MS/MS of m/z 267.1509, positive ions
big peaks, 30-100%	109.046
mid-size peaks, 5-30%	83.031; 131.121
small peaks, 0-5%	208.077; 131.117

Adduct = [M+H]+
Neutral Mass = 266.1431
Formula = C14H19FN2O2
Groups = amide; benzene ring; aryl fluoride
Smiles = CC(C)NC(=O)CN(C)C(=O)Cc1ccc(F)cc1
Name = 2-[2-(4-fluorophenyl)-N-methylacetamido]-N-(propan-2-yl)acetamide
Instrument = Bruker timsTOF Pro 2
Collision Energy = 40 eV
Ccs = 232.5
